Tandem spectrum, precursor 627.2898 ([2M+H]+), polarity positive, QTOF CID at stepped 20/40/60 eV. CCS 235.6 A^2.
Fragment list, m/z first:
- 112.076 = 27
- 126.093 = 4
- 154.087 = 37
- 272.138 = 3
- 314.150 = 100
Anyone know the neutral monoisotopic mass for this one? 313.1426
Neutral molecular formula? C17H19N3O3
Determine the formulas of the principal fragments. 314.150 C17H20N3O3+; 126.093 C7H12NO+; 112.076 C6H10NO+
Inferred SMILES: CC(=O)N1CCCC(c2nc(-c3ccc4c(c3)CCO4)no2)C1
